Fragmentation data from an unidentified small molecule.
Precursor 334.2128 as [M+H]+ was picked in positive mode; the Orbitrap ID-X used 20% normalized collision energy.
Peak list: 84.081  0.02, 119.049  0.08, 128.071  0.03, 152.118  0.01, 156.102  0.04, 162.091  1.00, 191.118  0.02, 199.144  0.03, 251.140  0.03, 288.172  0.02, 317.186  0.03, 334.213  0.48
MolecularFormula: C18H27N3O3. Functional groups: amide, secondary amine, carbamate, benzene ring, piperidine. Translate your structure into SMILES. CCOC(=O)N1CCC(NCCNC(=O)c2ccccc2C)CC1.
